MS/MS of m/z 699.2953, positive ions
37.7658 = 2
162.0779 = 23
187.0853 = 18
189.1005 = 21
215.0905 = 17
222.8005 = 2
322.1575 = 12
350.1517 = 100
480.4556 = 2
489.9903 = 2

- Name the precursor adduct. [2M+H]+
- Monoisotopic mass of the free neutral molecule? 349.1426
- Proposed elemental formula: C20H19N3O3
- Report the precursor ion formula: C40H39N6O6+
- Top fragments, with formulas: 350.1517 C20H20N3O3+; 189.1005 C11H13N2O+; 187.0853 C11H11N2O+
- Degree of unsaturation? 13
- Name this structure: 1-(4-methylphenyl)-3-[(2-oxo-1,2,3,4-tetrahydroquinolin-6-yl)amino]pyrrolidine-2,5-dione
- SMILES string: Cc1ccc(N2C(=O)CC(Nc3ccc4c(c3)CCC(=O)N4)C2=O)cc1
- Which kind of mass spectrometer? Bruker timsTOF Pro 2
- Energy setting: 60 eV
- CCS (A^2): 293.9
